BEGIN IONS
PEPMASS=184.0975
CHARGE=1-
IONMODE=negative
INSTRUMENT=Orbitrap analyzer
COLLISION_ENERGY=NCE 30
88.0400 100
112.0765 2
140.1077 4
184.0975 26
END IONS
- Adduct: [M-H]-
- Mass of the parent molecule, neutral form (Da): 185.1052
- Which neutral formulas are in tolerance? C9H15NO3 (-2.3 ppm)
- Proposed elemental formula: C9H15NO3
- Product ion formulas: 140.1077 C8H14NO-, 88.0400 C3H6NO2-
- Which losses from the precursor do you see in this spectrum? CO2 (carbon dioxide) to 140.1077
- Structure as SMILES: C1CCC(C(=O)NC(C)C(=O)O)C1
